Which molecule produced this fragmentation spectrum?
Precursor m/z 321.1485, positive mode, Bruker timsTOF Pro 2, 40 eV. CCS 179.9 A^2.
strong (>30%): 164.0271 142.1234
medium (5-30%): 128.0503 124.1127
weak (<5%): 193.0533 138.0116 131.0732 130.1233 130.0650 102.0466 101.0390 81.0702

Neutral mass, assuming [M+H]+: 321.1485 - 1.0073 = 320.1412 Da.
Elemental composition C16H21ClN4O (+2.6 ppm, RDBE 8), picked from 44 formulas within 10 ppm.
Here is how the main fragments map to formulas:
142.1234 C8H16NO+, loss of C8H6ClN3
130.1233 C7H16NO+, loss of C9H6ClN3
124.1127 C8H14N+, loss of C8H8ClN3O
81.0702 C6H9+, loss of C10H13ClN4O
Matched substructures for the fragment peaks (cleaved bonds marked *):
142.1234 *CN1CCCC(CCO)C1
130.1233 *N1CCCC(CCO)C1
124.1127 *CCC1CCCN(C*)C1
Compound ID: 2-(1-{[1-(4-chlorophenyl)-1H-1,2,3-triazol-4-yl]methyl}piperidin-3-yl)ethan-1-ol; molecular formula C16H21ClN4O; SMILES OCCC1CCCN(Cc2cn(-c3ccc(Cl)cc3)nn2)C1
